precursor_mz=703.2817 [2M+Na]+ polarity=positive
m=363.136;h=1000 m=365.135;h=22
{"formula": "C16H24N2O4S", "instrument": "Bruker timsTOF Pro 2", "collision_energy": "40 eV", "ccs": "260.0"}
